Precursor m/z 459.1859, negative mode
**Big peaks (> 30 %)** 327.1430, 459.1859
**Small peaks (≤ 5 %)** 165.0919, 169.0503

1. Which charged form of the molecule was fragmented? [M-H]-
2. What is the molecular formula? C21H32O11
3. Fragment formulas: 327.1430 C16H23O7-; 169.0503 C8H9O4-; 165.0919 C10H13O2-
4. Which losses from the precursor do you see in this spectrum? C5H8O4 (an anhydropentose) to 327.1430
5. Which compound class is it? Lipids and lipid-like molecules > Fatty Acyls > Fatty acyl glycosides
6. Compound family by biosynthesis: Shikimates and Phenylpropanoids / Phenylethanoids (C6-C2)
7. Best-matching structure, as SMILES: CC(CCc1ccc(O)cc1)OC1OC(COC2OC(CO)C(O)C2O)C(O)C(O)C1O
8. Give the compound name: 6''-Arabinosylrhododendrin
9. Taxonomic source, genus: Betula
10. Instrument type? Orbitrap ID-X
11. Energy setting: NCE 20
